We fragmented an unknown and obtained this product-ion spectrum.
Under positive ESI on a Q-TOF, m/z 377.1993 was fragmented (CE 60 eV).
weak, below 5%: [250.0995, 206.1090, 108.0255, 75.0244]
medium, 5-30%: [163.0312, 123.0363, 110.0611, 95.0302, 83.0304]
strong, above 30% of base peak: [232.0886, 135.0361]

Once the [M+H]+ adduct is accounted for, M = 377.1993 - 1.0073 = 376.1920 Da.
Searched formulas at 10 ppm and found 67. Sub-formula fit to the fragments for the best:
C20H29N2O3P +1.2 ppm, 82%
C19H25FN4O3 +2.5 ppm, 100%
C19H25F5N2 -4.7 ppm, 92%
The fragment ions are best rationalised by C19H25FN4O3 (delta +2.5 ppm, RDBE 9).
Formulas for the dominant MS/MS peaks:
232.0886 C12H11FN3O+, loss of C7H15NO2
95.0302 C6H4F+, loss of C13H22N4O3
Structure: N1(C(=O)c2nc(CCC)n(-c3ccccc3F)n2)CCCC(OCCO)C1 (C19H25FN4O3).
